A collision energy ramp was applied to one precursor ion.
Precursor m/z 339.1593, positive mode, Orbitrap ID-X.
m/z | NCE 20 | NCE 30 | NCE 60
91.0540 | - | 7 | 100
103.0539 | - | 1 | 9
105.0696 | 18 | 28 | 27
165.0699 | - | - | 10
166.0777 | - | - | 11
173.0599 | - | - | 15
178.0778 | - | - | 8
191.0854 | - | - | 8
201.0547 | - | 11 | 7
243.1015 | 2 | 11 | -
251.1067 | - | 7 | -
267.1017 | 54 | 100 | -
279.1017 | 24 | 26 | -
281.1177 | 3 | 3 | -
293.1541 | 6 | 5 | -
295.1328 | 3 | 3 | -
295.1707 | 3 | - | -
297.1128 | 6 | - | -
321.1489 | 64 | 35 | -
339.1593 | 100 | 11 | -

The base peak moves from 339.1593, C21H23O4+, at the lowest energy to 91.0540, C7H7+, at the highest.
ADDUCT	[M+H-H2O]+
FRAGMENTS	321.1489 C21H21O3+, 279.1017 C18H15O3+, 267.1017 C17H15O3+, 243.1015 C15H15O3+, 201.0547 C12H9O3+, 173.0599 C11H9O2+, 105.0696 C8H9+, 91.0540 C7H7+
FORMULA	C21H24O5
CLASS	Phenylpropanoids and polyketides / Stilbenes
SMILES	COc1cc(CCc2ccccc2)c(C(=O)O)c2c1CC(C(C)(C)O)O2
